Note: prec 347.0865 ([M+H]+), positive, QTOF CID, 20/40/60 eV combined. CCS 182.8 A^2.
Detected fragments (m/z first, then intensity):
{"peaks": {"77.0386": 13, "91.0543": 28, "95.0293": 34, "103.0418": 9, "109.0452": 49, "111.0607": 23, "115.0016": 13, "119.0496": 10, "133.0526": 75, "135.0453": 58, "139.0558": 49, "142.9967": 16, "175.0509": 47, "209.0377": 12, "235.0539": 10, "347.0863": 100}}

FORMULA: C17H15FN2O3S
SMILES: COc1ccc(-c2nnc(SCCOc3ccc(F)cc3)o2)cc1
